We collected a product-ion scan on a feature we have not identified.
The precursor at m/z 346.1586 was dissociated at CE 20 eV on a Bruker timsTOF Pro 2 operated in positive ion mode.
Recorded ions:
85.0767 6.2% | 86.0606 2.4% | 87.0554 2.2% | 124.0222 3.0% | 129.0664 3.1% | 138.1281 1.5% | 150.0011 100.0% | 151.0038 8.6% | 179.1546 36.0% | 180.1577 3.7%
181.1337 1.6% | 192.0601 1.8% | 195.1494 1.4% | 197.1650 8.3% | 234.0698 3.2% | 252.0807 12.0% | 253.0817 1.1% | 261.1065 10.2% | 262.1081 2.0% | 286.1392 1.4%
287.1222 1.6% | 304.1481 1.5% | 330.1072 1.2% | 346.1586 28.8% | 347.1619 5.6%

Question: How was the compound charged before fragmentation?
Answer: [M+H]+
Question: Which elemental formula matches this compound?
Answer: C18H23N3O2S
Question: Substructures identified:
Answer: amide; piperazine; thiophene
Question: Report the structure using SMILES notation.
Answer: c1c(C(=O)N2CCN(C(C)=O)C3(CCCCC3)C2)sc2cc[nH]c12
